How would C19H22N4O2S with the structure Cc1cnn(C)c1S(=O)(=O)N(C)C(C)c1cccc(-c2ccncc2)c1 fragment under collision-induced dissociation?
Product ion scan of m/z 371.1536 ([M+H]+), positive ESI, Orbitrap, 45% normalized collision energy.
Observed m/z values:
Big peaks	197.1072 [C13H13N2+],190.0643 [C6H12N3O2S+],182.0963 [C13H12N+],97.0757 [C5H9N2+]
Mid-size peaks	183.1041 [C13H13N+]
Small peaks	155.0727 [C11H9N+]
